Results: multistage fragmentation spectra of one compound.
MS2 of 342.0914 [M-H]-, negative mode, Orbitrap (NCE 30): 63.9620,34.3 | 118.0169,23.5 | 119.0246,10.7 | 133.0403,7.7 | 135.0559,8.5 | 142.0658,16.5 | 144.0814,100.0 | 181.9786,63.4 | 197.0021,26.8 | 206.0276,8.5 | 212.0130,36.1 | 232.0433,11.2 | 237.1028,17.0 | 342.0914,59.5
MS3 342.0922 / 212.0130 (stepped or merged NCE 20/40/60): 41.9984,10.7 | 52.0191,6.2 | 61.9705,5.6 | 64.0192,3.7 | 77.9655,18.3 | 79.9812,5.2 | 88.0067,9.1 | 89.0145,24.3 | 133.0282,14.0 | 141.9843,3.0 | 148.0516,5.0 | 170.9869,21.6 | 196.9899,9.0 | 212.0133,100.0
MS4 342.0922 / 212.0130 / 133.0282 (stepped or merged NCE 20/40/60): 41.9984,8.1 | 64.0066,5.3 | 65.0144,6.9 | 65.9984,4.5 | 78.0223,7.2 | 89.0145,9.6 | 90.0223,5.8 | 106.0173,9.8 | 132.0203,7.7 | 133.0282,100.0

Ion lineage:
C17H16N3O3S-, minus C10H10 gives C7H6N3O3S-
State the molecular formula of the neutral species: C17H17N3O3S
Connectivity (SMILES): Cc1ccc2c(c1)CCC2NS(=O)(=O)c1cnc2onc(C)c2c1
